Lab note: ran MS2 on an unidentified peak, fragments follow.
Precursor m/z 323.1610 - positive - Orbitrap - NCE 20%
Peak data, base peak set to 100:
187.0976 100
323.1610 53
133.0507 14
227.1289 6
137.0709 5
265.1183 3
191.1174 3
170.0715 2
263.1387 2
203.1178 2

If [M+H]+ is correct, the neutral compound is 323.1610 - 1.0073 = 322.1537 Da.
Entry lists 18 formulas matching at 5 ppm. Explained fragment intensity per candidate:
C9H22N8O3S +0.5 ppm, 87%
C9H19F5N6O -1.0 ppm, 78%
C17H18N6O -1.5 ppm, 99%
C9H20ClFN10 -2.4 ppm, 86%
C9H22N8O3S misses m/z 203.1178; C17H18N6O gets it as C12H15N2O+.
Of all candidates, C17H18N6O explains the product ions best (-1.5 ppm, RDBE 12).
Taking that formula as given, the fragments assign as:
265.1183 C14H13N6+, loss of C3H6O
187.0976 C10H11N4+, loss of C7H8N2O
137.0709 C7H9N2O+, loss of C10H10N4
133.0507 C6H5N4+, loss of C11H14N2O
Cleavage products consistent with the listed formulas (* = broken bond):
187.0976 *CC1CCN(c2nccnc2C#N)C1
137.0709 *Oc1ccc(C2CC2)nn1
Annotation: N#Cc1nccnc1N1CCC(COc2ccc(C3CC3)nn2)C1, C17H18N6O
